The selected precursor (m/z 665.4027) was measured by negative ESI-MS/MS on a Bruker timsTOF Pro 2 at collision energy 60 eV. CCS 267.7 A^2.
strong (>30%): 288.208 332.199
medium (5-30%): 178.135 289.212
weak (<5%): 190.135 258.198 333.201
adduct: [2M-H]-
formula: C18H27N3O3
smiles: Cc1nc(C(C)(C)C)nc(N2CC3COCCC3(C(=O)O)C2)c1C
